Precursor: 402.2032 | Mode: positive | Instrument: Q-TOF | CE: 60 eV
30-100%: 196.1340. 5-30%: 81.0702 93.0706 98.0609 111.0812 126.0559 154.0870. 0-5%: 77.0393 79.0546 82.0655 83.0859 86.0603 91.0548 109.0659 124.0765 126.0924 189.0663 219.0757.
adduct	[M+H]+
formula	C21H27N3O5
smiles	COc1cc2ncn(CCCC(=O)N3CCC4(CCOC4)C3)c(=O)c2cc1OC
